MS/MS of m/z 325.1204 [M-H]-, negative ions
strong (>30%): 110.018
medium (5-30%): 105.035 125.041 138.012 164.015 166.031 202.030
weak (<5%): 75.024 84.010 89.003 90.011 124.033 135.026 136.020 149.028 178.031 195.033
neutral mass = 326.1278
candidate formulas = C15H19FN2O5 (-0.4 ppm), C18H24ClFS (+1.7 ppm), C10H19F5N2O4 (+3.6 ppm), C13H24FO6P (-5.4 ppm), C17H21F2O2P (+9.1 ppm); 54 CHNOPSFCl formulas within 10 ppm
formula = C15H19FN2O5
fragments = 166.031 C8H5FNO2-; 138.012 C7H3FO2-; 110.018 C6H3FO-
rdbe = 7
groups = carboxylic acid, amide, alcohol, methoxy, tertiary amine, benzene ring, pyrrolidine
smiles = COc1ccc(C(=O)N2CC(O)C(N(C)CC(=O)O)C2)cc1F
name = 2-{[(4R)-1-(3-fluoro-4-methoxybenzoyl)-4-hydroxypyrrolidin-3-yl](methyl)amino}acetic acid
instrument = Bruker timsTOF Pro 2
collision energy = 60 eV
ccs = 182.8
